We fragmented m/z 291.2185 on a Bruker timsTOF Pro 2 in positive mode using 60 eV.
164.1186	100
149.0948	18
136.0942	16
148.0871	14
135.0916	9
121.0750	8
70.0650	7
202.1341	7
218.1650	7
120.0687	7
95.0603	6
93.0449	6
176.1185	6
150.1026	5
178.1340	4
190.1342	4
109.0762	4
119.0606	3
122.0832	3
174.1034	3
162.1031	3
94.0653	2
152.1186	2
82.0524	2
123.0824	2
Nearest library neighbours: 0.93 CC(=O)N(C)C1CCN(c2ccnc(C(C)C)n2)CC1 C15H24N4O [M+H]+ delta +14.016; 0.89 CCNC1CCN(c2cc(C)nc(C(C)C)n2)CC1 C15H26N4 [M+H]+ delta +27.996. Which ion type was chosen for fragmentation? [M+H]+. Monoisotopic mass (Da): 290.2107. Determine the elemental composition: C16H26N4O. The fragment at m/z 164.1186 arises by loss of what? C7H13NO. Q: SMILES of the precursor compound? CC(=O)N(C)C1CCN(c2cc(C)nc(C(C)C)n2)CC1. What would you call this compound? N-methyl-N-{1-[6-methyl-2-(propan-2-yl)pyrimidin-4-yl]piperidin-4-yl}acetamide.
